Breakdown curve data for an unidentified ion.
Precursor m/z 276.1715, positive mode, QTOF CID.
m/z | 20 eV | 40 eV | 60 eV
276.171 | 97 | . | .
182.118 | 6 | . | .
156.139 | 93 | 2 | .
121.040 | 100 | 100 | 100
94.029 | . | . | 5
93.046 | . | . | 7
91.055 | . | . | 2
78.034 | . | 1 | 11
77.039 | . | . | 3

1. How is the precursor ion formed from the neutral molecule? [M+H]+
2. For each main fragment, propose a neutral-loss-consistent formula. 156.139 C9H18NO+, 121.040 C6H5N2O+, 78.034 C5H4N+
3. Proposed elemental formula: C15H21N3O2
4. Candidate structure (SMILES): O=C(Nc1cccnc1)N1CCCC1C1CCOCC1
